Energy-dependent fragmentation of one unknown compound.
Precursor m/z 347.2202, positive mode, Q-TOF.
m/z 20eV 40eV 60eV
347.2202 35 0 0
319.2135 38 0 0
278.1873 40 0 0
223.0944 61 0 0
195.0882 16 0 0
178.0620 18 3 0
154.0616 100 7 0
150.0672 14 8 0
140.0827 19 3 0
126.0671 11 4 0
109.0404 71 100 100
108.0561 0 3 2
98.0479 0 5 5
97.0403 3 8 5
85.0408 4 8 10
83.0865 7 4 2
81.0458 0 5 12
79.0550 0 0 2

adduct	[M+H]+
formula	C17H26N6O2
smiles	Cc1nnc(Cn2nnc(C(=O)NCC3(CC(C)C)CCC3)c2C)o1
